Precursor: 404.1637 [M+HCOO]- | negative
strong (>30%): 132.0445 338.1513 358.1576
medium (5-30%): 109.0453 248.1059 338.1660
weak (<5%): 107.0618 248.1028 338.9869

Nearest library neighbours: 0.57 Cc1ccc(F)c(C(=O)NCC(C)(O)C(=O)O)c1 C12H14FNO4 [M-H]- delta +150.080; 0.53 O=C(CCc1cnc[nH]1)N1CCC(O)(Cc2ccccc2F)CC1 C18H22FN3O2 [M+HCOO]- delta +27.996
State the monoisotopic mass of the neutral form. 359.1645
Formula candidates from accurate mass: C16H29ClF3NS (-1.8 ppm), C19H22FN3O3 (+2.7 ppm), C9H26FN9OS2 (-8.6 ppm), C13H27ClFN3O5 (+8.8 ppm); 64 CHNOPSFCl formulas within 10 ppm
Top-ranked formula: C19H22FN3O3
Can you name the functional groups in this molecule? amide; alcohol; benzene ring; aryl fluoride
Translate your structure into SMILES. O=C(Cc1ccccc1F)NCC1CC(c2nc(C3CC3)no2)CC1O
Instrument: Bruker timsTOF Pro 2
Which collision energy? 20/40/60 eV combined
CCS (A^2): 202.9
